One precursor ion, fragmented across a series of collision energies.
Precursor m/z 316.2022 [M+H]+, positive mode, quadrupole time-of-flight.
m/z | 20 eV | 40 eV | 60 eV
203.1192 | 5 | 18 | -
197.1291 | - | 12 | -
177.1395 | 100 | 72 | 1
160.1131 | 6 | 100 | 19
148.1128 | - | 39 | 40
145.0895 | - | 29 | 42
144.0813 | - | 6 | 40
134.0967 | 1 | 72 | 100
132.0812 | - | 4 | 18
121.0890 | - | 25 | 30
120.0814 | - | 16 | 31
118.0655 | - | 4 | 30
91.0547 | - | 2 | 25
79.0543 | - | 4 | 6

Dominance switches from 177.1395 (C11H17N2+) to 134.0967 (C9H12N+) across the collision energy range.
FORMULA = C18H25N3O2
SMILES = CC1CN(C)c2ccccc2CN1C(=O)NC1CC2CCC1O2
NAME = 1,3-dimethyl-N-{7-oxabicyclo[2.2.1]heptan-2-yl}-2,3,4,5-tetrahydro-1H-1,4-benzodiazepine-4-carboxamide
